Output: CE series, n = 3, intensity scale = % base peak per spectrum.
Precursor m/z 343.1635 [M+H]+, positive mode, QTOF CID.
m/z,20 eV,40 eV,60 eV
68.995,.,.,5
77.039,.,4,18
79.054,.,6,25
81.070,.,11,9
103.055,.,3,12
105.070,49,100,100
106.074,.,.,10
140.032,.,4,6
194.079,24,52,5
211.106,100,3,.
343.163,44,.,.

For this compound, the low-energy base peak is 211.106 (C8H14F3N2O+) and the high-energy base peak is 105.070 (C8H9+).
Q: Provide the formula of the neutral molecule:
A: C17H21F3N2O2
Q: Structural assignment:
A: C1CN(C(=O)C(F)(F)F)CCC1CNC(=O)Cc1ccc(C)cc1
